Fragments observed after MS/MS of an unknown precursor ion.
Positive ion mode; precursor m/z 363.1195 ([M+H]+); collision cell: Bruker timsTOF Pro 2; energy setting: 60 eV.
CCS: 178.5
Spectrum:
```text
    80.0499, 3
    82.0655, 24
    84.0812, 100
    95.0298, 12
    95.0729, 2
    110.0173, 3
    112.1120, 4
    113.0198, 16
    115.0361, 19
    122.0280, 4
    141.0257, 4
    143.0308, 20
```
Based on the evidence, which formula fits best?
C15H20F2N2O4S
Structure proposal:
CCS(=O)(=O)N1CCC(NC(=O)COc2ccc(F)cc2F)CC1
